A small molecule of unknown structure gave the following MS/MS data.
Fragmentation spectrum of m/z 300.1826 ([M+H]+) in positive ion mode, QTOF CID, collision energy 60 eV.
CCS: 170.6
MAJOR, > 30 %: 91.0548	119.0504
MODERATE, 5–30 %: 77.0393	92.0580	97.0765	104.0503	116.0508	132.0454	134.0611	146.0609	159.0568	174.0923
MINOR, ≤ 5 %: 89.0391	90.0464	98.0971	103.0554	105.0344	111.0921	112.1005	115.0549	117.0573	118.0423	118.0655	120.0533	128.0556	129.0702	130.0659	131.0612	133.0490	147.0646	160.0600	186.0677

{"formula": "C16H21N5O", "smiles": "CC1CN(C(=O)c2ccccc2Cn2cncn2)CC(C)N1"}
